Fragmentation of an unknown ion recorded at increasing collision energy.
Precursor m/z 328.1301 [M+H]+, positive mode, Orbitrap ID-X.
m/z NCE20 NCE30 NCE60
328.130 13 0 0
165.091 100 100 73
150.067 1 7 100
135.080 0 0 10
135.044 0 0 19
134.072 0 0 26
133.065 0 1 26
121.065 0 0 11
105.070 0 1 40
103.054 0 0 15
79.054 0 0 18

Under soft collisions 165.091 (C10H13O2+) leads; under hard collisions 150.067 (C9H10O2+) leads.
1. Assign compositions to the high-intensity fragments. 165.091 C10H13O2+, 150.067 C9H10O2+, 135.044 C8H7O2+, 133.065 C9H9O+, 121.065 C8H9O+, 105.070 C8H9+, 103.054 C8H7+, 79.054 C6H7+
2. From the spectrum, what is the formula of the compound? C17H17N3O4
3. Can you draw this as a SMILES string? COc1ccc(CCn2c(=O)[nH]c3cccnc3c2=O)cc1OC
